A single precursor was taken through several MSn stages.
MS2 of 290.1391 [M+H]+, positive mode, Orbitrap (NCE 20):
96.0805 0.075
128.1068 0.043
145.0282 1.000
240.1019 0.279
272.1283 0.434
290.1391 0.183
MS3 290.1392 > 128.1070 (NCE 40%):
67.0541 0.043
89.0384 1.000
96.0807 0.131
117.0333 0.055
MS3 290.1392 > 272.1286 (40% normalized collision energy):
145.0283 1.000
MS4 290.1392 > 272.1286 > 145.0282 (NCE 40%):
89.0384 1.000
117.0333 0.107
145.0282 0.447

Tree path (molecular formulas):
C16H20NO4+ -(C9H6O3)-> C7H14NO+
C16H20NO4+ -(H2O)-> C16H18NO3+ -(C7H13NO)-> C9H5O2+
{"formula": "C16H19NO4", "smiles": "COCC1(O)CCN(C(=O)c2coc3ccccc23)CC1"}
